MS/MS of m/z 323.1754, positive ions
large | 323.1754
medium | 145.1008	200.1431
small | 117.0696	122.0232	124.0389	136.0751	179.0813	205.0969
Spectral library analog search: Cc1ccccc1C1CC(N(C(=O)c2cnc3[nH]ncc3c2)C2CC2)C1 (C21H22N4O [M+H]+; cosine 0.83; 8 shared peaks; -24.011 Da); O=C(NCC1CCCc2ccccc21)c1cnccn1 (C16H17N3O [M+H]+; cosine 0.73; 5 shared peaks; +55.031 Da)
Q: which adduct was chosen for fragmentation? [M+H]+
Molecular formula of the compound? C20H22N2O2
Inferred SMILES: Cc1ccccc1C1CC(N(C(=O)c2cncc(O)c2)C2CC2)C1
Instrument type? Orbitrap ID-X
CE: NCE 20%
